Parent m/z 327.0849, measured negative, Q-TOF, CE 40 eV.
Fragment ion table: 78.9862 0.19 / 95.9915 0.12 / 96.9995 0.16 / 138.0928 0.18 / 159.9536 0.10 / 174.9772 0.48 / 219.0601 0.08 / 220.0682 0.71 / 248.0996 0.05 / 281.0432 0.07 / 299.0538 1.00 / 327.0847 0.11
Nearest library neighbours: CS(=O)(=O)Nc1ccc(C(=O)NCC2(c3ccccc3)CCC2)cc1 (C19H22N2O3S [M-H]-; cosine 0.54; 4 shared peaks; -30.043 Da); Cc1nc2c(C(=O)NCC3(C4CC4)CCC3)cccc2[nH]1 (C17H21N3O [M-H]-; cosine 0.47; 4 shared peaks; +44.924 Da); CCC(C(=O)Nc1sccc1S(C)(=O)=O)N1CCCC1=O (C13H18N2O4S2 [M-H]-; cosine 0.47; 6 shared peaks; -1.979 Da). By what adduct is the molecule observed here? [M-H]-. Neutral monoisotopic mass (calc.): 328.0915. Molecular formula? C14H20N2O3S2. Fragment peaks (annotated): 299.0538 C12H15N2O3S2-; 220.0682 C11H12N2OS-; 174.9772 C5H5NO2S2-; 138.0928 C8H12NO-; 78.9862 CH3O2S-. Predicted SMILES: CS(=O)(=O)c1ccsc1NC(=O)C1CCN(C2CC2)CC1.
